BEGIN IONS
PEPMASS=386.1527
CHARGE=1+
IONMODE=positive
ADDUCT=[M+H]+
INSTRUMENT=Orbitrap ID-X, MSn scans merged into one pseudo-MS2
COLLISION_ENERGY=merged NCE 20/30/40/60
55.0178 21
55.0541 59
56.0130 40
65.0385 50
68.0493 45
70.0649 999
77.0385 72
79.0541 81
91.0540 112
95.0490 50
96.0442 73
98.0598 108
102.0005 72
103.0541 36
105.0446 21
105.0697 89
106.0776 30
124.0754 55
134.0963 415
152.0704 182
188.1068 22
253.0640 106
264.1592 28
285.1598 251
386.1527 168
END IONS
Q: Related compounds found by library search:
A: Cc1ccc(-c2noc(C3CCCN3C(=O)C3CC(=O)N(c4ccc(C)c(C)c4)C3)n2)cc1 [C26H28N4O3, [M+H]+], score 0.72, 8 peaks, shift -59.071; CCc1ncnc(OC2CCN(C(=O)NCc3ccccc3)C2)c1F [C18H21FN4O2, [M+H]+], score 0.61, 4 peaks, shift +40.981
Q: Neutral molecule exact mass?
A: 385.1460
Q: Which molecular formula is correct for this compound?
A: C20H23N3O3S
Q: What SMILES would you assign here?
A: Cc1ccc(N2CC(C(=O)N3CCC(Oc4nccs4)C3)CC2=O)cc1C
